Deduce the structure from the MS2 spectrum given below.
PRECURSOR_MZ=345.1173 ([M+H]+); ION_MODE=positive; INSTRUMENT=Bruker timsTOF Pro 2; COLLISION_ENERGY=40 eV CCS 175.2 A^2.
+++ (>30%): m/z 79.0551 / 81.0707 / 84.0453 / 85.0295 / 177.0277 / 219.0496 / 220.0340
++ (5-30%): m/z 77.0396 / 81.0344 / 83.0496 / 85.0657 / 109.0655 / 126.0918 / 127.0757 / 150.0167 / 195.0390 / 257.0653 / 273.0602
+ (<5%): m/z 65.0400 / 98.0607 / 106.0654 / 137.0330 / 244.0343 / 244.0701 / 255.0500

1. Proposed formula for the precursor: C14H16F3N4O3+
2. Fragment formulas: 273.0602 C10H8F3N4O2+; 257.0653 C10H8F3N4O+; 255.0500 C10H6F3N4O+; 219.0496 C7H6F3N4O+; 177.0277 C6H4F3N2O+; 85.0657 C5H9O+; 83.0496 C5H7O+; 81.0707 C6H9+
3. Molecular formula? C14H15F3N4O3
4. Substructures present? trifluoromethyl
5. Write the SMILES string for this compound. C(F)(F)(F)COc1cnc(-c2noc(CCC3CCCO3)n2)cn1
